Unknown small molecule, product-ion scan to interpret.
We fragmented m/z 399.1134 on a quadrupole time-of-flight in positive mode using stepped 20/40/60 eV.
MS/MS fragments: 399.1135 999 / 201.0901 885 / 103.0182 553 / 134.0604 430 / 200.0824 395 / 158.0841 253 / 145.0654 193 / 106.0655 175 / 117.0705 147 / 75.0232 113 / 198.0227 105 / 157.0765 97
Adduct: [M+H]+
Formula: C19H18N4O4S
Smiles: C1Cc2ccc(-c3nnc(NS(=O)(=O)c4ccc(C(=O)NC)cc4)o3)cc2C1
